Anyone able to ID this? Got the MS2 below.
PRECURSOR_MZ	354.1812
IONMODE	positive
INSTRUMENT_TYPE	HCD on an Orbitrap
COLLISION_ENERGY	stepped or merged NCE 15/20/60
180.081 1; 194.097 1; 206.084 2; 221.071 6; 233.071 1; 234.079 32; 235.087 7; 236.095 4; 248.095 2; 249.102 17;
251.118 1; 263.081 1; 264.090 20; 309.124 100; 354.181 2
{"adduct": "[M+H]+", "formula": "C20H23N3O3", "smiles": "COc1cc(-c2cn(C)c(=O)c3cnccc23)cc(OC)c1CN(C)C"}
